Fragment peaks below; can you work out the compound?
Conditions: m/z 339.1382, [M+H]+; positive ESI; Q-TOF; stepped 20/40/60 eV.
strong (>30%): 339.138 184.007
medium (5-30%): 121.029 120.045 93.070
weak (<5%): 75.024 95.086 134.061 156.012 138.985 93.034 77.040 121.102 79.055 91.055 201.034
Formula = C16H22N2O4S
Smiles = CC1N(C(=O)c2ccc(S(N)(=O)=O)cc2)CCC12CCOCC2
